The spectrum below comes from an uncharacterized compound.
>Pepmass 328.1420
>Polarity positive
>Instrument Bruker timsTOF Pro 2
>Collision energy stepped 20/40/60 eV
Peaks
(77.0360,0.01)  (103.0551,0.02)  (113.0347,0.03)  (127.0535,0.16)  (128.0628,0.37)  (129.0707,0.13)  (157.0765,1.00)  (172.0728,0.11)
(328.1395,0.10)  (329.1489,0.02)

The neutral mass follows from [M+H]+ as 328.1420 - 1.0073 = 327.1347 Da.
Against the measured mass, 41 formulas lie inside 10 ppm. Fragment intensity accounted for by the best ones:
C14H22N3O4P -0.2 ppm, 99%
C13H18FN5O4 +1.3 ppm, 99%
C16H17N5O3 +4.8 ppm, 99%
Tied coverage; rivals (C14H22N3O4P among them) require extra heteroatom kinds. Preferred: C16H17N5O3, +4.8 ppm, RDBE 11.
How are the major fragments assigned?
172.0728 C6H10N3O3+, loss of C10H8N2
157.0765 C10H9N2+, loss of C6H9N3O3
113.0347 C4H5N2O2+, loss of C12H13N3O
Which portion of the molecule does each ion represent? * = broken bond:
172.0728 *N(C)C(=O)CN1C(=O)CNC1=O
157.0765 *Cc1cc(-c2ccccc2)[nH]n1
113.0347 *CN1C(=O)CNC1=O
Everything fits CN(Cc1cc(-c2ccccc2)[nH]n1)C(=O)CN1C(=O)CNC1=O, a C16H17N5O3 molecule.
